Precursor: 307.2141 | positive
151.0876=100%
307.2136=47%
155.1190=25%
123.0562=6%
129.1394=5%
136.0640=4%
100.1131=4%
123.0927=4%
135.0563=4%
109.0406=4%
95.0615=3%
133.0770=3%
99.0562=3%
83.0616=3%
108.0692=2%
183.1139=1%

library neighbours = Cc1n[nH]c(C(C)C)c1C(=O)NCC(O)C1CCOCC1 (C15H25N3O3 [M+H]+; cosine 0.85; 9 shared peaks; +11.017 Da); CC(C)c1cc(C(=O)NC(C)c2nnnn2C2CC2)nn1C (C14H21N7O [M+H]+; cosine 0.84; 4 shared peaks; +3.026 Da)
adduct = [M+H]+
candidate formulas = C14H31N2O3P (-1.3 ppm), C16H26N4O2 (+4.1 ppm), C16H34OS2 (+5.6 ppm), C21H26N2 (-9.1 ppm), C9H23FN10O (+9.1 ppm); 12 CHNOPSFCl formulas within 10 ppm
formula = C16H26N4O2
smiles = Cc1n[nH]c(C(C)C)c1C(=O)N1CCN(CC(C)C)C(=O)C1
instrument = Bruker timsTOF Pro 2
collision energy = 20/40/60 eV combined
ccs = 180.3
